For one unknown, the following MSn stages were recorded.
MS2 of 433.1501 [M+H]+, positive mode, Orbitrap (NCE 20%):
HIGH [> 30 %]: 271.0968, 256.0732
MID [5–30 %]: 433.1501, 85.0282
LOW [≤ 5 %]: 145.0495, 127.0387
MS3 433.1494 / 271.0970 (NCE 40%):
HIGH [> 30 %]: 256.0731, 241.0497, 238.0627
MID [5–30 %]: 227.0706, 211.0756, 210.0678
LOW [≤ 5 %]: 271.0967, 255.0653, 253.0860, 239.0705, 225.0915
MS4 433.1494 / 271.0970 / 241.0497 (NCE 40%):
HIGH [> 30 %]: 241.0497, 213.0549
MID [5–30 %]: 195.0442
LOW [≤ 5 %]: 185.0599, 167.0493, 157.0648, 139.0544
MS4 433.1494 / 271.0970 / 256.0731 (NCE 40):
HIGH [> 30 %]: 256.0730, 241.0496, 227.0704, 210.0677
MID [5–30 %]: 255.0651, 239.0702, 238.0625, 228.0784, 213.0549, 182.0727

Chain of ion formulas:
C22H25O9+, minus C6H10O5 gives C16H15O4+, minus C2H6 gives C14H9O4+
C22H25O9+, minus C6H10O5 gives C16H15O4+, minus CH3 gives C15H12O4+
1. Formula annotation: C22H24O9
2. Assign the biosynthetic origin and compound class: Polyketides > Polycyclic aromatic polyketides > Anthraquinones and anthrones
3. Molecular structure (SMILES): COc1c(O)ccc2c1C(=O)c1c(O)cc(C)cc1C2C1OC(CO)C(O)C(O)C1O
4. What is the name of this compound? Homonataloin B
